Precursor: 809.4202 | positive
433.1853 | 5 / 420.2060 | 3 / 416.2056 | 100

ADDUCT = [2M+Na]+
FORMULA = C22H27N5O2
FRAGMENTS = 416.2056 C22H27N5NaO2+
INSTRUMENT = Bruker timsTOF Pro 2
COLLISION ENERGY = 20 eV
CCS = 274.5
